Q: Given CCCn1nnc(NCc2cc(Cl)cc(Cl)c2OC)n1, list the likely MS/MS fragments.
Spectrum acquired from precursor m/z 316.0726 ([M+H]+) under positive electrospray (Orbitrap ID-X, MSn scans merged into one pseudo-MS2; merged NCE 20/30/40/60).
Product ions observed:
188.9867 999
158.9761 586
89.0384 307
122.9994 295
125.0151 217
98.9995 143
160.9918 133
124.0073 101
316.0724 98
72.9838 78
132.9605 61
91.0541 49
126.0229 40
62.0150 38
63.0228 36
90.0463 33
153.0214 32
96.9838 30
88.0306 30
153.0099 29
